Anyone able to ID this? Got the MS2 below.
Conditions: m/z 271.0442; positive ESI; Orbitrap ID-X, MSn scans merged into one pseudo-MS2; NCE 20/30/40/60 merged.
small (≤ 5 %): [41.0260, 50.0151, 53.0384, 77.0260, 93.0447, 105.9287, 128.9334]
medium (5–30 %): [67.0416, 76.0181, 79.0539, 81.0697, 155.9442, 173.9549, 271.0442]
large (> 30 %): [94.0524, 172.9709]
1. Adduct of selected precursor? [M+H]+
2. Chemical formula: C11H15BrN2O
3. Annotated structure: C1CC(O)CCC1Nc1ccc(Br)cn1
